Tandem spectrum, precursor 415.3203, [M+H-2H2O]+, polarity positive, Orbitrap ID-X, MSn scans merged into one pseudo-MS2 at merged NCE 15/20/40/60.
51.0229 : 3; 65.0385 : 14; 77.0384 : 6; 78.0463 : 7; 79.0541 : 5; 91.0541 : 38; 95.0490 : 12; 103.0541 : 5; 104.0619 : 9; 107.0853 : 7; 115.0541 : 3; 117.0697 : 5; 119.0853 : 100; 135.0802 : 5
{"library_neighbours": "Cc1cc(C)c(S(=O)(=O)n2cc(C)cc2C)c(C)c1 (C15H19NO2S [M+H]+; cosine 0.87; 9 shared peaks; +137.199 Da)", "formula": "C27H46O5", "fragments": "119.0853 C9H11+, 91.0541 C7H7+, 65.0385 C5H5+", "class": "Bile acids, alcohols and derivatives", "groups": "carboxylic acid, alcohol, steroid-type tetracycle", "smiles": "CCC1C(O)C2C(CC(O)C3(C)C(C(C)CC(C)C(=O)O)CCC23)C2(C)CCC(O)CC12"}
